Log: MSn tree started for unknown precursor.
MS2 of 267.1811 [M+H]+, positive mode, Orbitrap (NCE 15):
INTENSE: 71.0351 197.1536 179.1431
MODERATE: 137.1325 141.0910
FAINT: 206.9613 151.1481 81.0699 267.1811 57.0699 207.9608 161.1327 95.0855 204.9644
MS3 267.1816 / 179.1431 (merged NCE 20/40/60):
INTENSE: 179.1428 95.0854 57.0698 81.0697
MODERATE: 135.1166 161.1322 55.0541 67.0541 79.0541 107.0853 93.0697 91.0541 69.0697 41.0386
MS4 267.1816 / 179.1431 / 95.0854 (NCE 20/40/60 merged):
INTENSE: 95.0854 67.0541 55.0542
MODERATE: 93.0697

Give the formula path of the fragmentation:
C13H23N4O2+, minus CH4N4O gives C12H19O+, minus C5H8O gives C7H11+
Q: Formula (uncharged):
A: C13H22N4O2
Q: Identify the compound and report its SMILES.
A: CC(C)(C)C1CCC(CC(=O)O)(n2cnnn2)CC1
